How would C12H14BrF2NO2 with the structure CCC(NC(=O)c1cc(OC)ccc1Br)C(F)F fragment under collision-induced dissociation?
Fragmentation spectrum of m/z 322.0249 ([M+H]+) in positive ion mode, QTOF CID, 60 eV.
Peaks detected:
Dominant (over 30%): [78.0477 154.9499 169.9369]
Intermediate (5 to 30%): [77.0397 107.0504 108.0576 135.0449 [C8H7O2+] 141.9424 156.9654 171.9528 184.9606 212.9557 [C8H6BrO2+]]
Minor (up to 5%): [76.0321 93.0345]
CCS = 157.2
